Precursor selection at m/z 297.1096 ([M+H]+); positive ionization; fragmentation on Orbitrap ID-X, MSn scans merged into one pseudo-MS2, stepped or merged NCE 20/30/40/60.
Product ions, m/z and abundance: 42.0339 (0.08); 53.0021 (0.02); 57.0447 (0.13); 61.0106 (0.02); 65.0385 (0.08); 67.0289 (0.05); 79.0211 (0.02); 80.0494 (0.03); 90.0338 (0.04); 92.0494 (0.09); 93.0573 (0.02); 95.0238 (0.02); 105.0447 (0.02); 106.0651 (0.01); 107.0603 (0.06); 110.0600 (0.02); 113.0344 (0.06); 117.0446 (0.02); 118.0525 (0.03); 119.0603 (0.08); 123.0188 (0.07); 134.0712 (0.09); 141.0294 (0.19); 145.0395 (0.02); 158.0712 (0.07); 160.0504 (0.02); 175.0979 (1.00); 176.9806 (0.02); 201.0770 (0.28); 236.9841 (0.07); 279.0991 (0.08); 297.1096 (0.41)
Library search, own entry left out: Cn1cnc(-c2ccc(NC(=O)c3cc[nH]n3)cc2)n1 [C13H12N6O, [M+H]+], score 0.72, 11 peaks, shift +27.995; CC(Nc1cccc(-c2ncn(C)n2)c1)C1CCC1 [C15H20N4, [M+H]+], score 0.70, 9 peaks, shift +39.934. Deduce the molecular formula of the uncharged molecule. C14H12N6O2. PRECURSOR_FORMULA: C14H13N6O2+. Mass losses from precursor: H2O (water) to 279.0991. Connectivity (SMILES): Cc1nc(-c2cccc(NC(=O)c3ccc(=O)[nH]n3)c2)n[nH]1.
